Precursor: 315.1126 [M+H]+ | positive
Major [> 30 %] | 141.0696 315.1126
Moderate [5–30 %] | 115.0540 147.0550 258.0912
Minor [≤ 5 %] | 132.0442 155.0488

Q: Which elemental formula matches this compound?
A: C20H14N2O2
Q: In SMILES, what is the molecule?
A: c12ccccc1cc(C(=O)Cn1cnc3ccccc3c1=O)cc2
Q: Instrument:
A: Orbitrap ID-X
Q: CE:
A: NCE 20/45/60 merged
